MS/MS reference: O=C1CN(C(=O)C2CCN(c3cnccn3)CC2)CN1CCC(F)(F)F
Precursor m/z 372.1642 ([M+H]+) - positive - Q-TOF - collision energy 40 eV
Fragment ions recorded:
"MZ","Relative intensity","annotation"
"81.045","3",""
"82.066","2","C5H8N+"
"96.056","3","C4H6N3+"
"108.056","100",""
"126.053","3","C4H7F3N+"
"134.072","20","C7H8N3+"
"146.072","3",""
"160.087","5","C9H10N3+"
"162.103","77","C9H12N3+"
"172.087","10","C10H10N3+"
"190.098","67","C10H12N3O+"
"219.125","5",""
